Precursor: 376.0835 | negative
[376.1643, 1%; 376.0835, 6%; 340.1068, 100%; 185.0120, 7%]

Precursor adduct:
[M+Cl]-
Possible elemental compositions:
C15H20ClN3O4 (-0.4 ppm), C14H20FN5S2 (-0.9 ppm), C15H26Cl2FNS (-1.8 ppm); 29 CHNOPSFCl formulas within 5 ppm
Q: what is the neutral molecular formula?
C15H20ClN3O4
Calculated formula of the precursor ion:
C15H20Cl2N3O4-
Which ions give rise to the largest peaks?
340.1068 C15H19ClN3O4-; 185.0120 C7H6ClN2O2-
What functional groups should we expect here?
ester, methoxy, urea, pyridine, aryl chloride
Inferred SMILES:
COC(=O)c1ncc(NC(=O)NCC2CCCC(C)O2)cc1Cl
MS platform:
Orbitrap ID-X
Energy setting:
NCE 15%
